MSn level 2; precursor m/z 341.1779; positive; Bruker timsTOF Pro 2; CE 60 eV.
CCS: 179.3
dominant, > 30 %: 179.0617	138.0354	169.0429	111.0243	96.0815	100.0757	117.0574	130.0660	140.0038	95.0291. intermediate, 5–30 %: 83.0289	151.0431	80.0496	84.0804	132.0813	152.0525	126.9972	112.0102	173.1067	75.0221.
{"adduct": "[M+H]+", "formula": "C19H21FN4O", "rdbe": "11", "smiles": "CN(CC1CCN(C)C1c1cccnc1)c1nc2cc(F)ccc2o1", "name": "5-fluoro-N-methyl-N-{[(2R,3S)-1-methyl-2-(pyridin-3-yl)pyrrolidin-3-yl]methyl}-1,3-benzoxazol-2-amine"}
